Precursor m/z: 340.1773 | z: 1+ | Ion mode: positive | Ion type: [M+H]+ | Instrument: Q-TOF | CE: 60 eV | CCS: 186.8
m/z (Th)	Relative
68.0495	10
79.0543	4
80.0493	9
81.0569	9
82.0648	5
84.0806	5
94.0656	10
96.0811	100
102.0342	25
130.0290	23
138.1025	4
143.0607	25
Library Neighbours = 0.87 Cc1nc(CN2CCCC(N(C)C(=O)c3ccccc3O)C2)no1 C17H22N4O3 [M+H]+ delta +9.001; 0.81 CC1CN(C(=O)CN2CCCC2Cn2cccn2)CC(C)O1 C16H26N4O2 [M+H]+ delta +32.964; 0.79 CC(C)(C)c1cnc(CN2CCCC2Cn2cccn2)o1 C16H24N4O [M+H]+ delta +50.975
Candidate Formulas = C13H24F3N5S (-1.3 ppm), C18H21N5O2 (+1.5 ppm), C10H26ClN9S (-5.9 ppm); 34 CHNOPSFCl formulas within 10 ppm
Formula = C18H21N5O2
Fragments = 143.0607 C9H7N2+; 130.0290 C8H4NO+; 102.0342 C7H4N+; 96.0811 C6H10N+; 94.0656 C6H8N+; 81.0569 C5H7N+; 80.0493 C5H6N+; 68.0495 C4H6N+
Diagnostic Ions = 84.0806 = tetrahydropyridinium (piperidine type)
Smiles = Cc1nc(CN2CCCC(N(C)C(=O)c3ccc(C#N)cc3)C2)no1
